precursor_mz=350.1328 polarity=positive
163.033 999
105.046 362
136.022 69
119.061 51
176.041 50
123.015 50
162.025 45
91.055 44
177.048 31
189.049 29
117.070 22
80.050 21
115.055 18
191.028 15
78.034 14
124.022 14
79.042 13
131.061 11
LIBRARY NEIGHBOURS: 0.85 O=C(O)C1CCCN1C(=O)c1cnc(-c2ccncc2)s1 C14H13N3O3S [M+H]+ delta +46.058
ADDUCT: [M+H]+
CANDIDATE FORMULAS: C9H24FN5O4S2 (+0.4 ppm), C20H19N3OS (+1.8 ppm), C18H21FNO3P (+3.5 ppm), C19H18F3NO2 (-9.9 ppm); 75 CHNOPSFCl formulas within 10 ppm
FORMULA: C20H19N3OS
PRECURSOR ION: C20H20N3OS+
NAME: 4-[5-(4-phenylpiperidine-1-carbonyl)-1,3-thiazol-2-yl]pyridine
SMILES: O=C(c1cnc(-c2ccncc2)s1)N1CCC(c2ccccc2)CC1
INSTRUMENT: Bruker timsTOF Pro 2
COLLISION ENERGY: 60 eV
CCS: 197.9
